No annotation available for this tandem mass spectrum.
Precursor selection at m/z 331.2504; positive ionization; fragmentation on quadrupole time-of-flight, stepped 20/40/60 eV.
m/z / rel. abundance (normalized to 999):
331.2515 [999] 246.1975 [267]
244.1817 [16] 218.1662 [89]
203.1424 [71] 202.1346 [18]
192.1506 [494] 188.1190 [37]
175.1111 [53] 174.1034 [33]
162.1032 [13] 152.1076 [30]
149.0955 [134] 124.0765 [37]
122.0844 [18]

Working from [M+H]+: M = 331.2504 - 1.0073 = 330.2431 Da.
How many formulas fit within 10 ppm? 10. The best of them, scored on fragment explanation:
C16H31FN4O2 +0.1 ppm, 80%
C19H30N4O +3.5 ppm, 100%
C12H27FN10 +8.2 ppm, 89%
m/z 124.0765 is explained by C19H30N4O as C7H10NO+; no subformula of C12H27FN10 matches it.
The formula C19H30N4O best accounts for the observed fragments, at +3.5 ppm and RDBE 7.
With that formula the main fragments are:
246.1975 C15H24N3+, loss of C4H7NO
218.1662 C13H20N3+, loss of C6H11NO
192.1506 C11H18N3+, loss of C8H13NO
188.1190 C11H14N3+, loss of C8H17NO
124.0765 C7H10NO+, loss of C12H21N3
The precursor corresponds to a C19H30N4O species with structure Cc1nc(N2CCC(N3CCCC3=O)CC2)nc(C)c1CC(C)C.
